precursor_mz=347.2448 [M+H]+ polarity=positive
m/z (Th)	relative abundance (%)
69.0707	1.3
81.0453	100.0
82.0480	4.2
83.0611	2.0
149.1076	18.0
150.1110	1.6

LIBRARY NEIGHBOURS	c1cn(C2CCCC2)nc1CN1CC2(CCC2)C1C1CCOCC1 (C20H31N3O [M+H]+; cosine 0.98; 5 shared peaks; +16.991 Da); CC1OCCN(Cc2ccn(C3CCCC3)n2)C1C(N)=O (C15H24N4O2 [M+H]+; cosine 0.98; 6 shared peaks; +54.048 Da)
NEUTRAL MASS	346.2369
CANDIDATE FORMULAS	C12H30N10S (-0.1 ppm), C19H30N4O2 (+1.9 ppm), C12H27FN10O (+6.3 ppm), C19H35FO2S (+9.7 ppm); 18 CHNOPSFCl formulas within 10 ppm
FORMULA	C19H30N4O2
SMILES	COC1CC(C(=O)N2CCCC2)N(Cc2ccn(C3CCCC3)n2)C1
INSTRUMENT	Bruker timsTOF Pro 2
COLLISION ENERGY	60 eV
CCS	186.0
